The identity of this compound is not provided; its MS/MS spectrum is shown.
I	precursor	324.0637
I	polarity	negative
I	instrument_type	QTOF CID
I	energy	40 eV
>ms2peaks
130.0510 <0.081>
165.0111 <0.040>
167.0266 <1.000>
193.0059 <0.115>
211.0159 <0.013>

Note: [M-H]- assumed; M = 324.0637 + 1.0073 = 325.0710 Da.
Formula: C15H16ClNO5, -2.2 ppm, RDBE 8 (one of 75 candidates at 10 ppm).
With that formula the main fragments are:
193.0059 C10H6ClO2-, loss of C5H9NO3
167.0266 C9H8ClO-, loss of C6H7NO4
165.0111 C9H6ClO-, loss of C6H9NO4
130.0510 C5H8NO3-, loss of C10H7ClO2
Rough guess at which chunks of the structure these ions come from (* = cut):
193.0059 *C(=O)C1COc2ccc(Cl)cc2C1
167.0266 *C1COc2ccc(Cl)cc2C1
165.0111 *C1COc2ccc(Cl)cc2C1
130.0510 *N1CCOCC1C(=O)O
Assigned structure c12cc(Cl)ccc1OCC(C(=O)N1CCOCC1C(=O)O)C2; molecular formula C15H16ClNO5.
Stereo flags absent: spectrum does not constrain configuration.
